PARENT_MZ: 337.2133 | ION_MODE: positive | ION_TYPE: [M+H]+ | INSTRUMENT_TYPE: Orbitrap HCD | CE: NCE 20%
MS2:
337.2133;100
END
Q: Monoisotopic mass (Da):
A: 336.2062
Q: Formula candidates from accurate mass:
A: C11H25F5N6 (-0.2 ppm), C19H24N6 (-0.7 ppm), C21H27F3 (-1.4 ppm), C18H28N2O4 (+3.3 ppm), C16H25FN6O (-4.1 ppm); 13 CHNOPSFCl formulas within 5 ppm
Q: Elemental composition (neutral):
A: C19H24N6
